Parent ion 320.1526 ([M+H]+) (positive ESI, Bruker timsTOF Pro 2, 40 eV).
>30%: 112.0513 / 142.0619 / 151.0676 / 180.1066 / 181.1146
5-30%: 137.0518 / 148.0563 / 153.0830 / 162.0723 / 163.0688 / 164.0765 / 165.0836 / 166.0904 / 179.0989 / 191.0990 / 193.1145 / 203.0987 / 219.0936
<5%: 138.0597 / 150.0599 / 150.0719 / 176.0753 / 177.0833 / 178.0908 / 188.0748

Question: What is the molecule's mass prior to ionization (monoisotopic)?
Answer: 319.1445
Question: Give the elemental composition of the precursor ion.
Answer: C15H19FN5O2+
Question: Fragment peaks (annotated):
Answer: 181.1146 C10H14FN2+, 180.1066 C10H13FN2+, 165.0836 C9H10FN2+, 151.0676 C8H8FN2+, 142.0619 C5H8N3O2+
Question: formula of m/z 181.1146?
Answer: C10H14FN2+
Question: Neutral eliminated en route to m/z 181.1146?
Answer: C5H5N3O2
Question: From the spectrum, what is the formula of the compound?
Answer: C15H18FN5O2
Question: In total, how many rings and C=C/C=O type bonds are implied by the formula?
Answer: 9
Question: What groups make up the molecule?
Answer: amide; aniline nitrogen; benzene ring; aryl fluoride
Question: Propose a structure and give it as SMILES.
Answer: CN1CCCN(C(=O)Cn2ncn(C)c2=O)c2ccc(F)cc21
